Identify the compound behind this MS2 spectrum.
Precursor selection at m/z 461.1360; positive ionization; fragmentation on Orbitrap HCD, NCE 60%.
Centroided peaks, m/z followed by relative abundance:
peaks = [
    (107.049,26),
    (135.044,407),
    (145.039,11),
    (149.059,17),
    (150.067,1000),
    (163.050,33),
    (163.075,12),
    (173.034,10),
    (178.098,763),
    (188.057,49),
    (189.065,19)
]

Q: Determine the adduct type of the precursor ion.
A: [M+H]+
Q: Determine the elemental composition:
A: C22H24N2O7S
Q: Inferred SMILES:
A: CCOc1cc(C(CS(C)(=O)=O)N2C(=O)c3cccc(NC(C)=O)c3C2=O)ccc1OC
Q: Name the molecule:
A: Apremilast
